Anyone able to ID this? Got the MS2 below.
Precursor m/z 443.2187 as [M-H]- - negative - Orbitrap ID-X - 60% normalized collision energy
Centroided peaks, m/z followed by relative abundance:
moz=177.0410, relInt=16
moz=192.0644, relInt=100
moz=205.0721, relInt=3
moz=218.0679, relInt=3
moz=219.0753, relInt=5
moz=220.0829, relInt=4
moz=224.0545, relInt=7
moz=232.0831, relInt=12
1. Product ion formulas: 232.0831 C10H10N5O2-, 192.0644 C8H8N4O2-, 177.0410 C7H5N4O2-
2. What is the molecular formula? C25H28N6O2
3. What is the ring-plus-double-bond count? 15
4. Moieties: tertiary amine; benzene ring; piperazine; imidazole; pyrimidine
5. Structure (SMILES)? Cn1c(=O)c2[nH]c(CN3CCN(C(c4ccccc4)c4ccccc4)CC3)nc2n(C)c1=O
